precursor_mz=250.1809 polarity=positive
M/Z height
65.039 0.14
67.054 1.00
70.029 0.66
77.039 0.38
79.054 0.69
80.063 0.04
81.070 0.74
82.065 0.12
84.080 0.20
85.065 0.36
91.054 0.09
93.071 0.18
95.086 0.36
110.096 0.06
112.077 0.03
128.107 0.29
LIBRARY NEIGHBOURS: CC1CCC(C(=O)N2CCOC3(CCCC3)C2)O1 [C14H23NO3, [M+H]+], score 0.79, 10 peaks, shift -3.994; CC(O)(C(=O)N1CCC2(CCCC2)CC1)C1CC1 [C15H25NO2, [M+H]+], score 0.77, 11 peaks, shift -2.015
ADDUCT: [M+H-H2O]+
NEUTRAL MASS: 267.1834
FORMULA: C15H25NO3
FRAGMENTS: 128.107 C7H14NO+, 95.086 C7H11+, 85.065 C5H9O+, 81.070 C6H9+, 79.054 C6H7+, 77.039 C6H5+, 70.029 C3H4NO+, 67.054 C5H7+
SMILES: O=C(CC1(O)CCCCC1)N1CCOC2CCCC21
NAME: 1-[(4aR,7aS)-octahydrocyclopenta[b][1,4]oxazin-4-yl]-2-(1-hydroxycyclohexyl)ethan-1-one
INSTRUMENT: Bruker timsTOF Pro 2
COLLISION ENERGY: 60 eV
CCS: 160.0
